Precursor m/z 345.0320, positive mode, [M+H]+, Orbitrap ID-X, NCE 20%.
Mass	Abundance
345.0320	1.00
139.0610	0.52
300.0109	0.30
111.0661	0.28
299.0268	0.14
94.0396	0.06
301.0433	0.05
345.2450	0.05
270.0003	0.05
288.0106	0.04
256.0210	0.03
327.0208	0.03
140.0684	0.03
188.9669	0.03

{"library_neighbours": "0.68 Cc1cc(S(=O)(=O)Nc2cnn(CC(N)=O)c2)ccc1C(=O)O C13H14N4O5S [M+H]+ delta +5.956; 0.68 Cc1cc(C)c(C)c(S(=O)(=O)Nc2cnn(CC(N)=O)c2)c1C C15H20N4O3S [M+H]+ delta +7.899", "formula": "C11H12N4O5S2", "fragments": "300.0109 C10H10N3O4S2+; 299.0268 C10H11N4O3S2+; 139.0610 C5H7N4O+; 111.0661 C4H7N4+; 94.0396 C4H4N3+", "smiles": "Cc1cc(S(=O)(=O)Nc2cnn(CC(N)=O)c2)sc1C(=O)O"}
